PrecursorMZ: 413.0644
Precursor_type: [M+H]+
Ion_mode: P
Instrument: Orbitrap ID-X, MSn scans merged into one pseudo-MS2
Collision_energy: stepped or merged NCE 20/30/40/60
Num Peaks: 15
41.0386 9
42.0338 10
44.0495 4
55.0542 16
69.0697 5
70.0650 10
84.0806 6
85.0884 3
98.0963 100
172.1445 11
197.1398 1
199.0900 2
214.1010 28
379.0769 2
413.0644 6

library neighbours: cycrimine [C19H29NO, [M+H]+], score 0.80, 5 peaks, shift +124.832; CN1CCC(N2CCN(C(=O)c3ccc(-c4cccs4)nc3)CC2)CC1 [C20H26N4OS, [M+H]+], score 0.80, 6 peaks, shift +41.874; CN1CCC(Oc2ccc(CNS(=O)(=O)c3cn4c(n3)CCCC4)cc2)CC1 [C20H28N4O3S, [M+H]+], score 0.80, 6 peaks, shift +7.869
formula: C16H21BrN4O2S
smiles: C(=S)(NNC(=O)CCN1CCCCC1)NC(=O)c1ccc(Br)cc1
